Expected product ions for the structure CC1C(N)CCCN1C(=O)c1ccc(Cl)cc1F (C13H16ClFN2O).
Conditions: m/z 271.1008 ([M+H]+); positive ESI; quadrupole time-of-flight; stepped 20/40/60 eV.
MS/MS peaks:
(108.985, 8) (128.991, 28)[C6H3ClF+] (156.987, 100)[C7H3ClFO+] (186.013, 2)[C8H6ClFNO+]
(254.075, 60)[C13H14ClFNO+] (271.102, 12)[C13H17ClFN2O+]
Ion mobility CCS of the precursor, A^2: 161.8
